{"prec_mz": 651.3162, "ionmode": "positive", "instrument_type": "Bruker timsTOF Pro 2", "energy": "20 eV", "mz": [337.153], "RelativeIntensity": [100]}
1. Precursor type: [2M+Na]+
2. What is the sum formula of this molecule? C18H22N2O3
